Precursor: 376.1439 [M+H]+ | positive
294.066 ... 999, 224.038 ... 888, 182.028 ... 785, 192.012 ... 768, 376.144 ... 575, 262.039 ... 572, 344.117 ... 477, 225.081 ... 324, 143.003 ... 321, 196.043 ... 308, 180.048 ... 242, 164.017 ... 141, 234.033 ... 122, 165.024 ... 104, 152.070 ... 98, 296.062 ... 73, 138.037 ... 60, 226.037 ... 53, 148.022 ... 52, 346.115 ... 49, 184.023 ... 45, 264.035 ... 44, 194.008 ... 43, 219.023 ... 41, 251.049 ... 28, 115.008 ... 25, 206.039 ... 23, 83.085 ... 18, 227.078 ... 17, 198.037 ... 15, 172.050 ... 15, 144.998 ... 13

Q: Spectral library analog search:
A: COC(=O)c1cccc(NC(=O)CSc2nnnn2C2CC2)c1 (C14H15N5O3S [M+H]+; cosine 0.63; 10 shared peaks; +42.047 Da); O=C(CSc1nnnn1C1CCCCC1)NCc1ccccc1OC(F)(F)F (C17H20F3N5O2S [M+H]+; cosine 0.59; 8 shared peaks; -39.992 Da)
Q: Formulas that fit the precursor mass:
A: C17H21N5O3S (+0.3 ppm), C25H17N3O (-1.4 ppm), C23H22NO2P (-5.8 ppm), C15H31Cl2NO3S (-9.5 ppm); 99 CHNOPSFCl formulas within 10 ppm
Q: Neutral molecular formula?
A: C17H21N5O3S
Q: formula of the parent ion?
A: C17H22N5O3S+
Q: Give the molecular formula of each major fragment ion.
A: 294.066 C11H12N5O3S+; 262.039 C10H8N5O2S+; 224.038 C10H10NO3S+; 192.012 C9H6NO2S+; 182.028 C8H8NO2S+
Q: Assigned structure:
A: COC(=O)c1cccc(NC(=O)CSc2nnnn2C2CCCCC2)c1
Q: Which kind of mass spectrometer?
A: Bruker timsTOF Pro 2
Q: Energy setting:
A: 20 eV
Q: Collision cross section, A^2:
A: 194.2
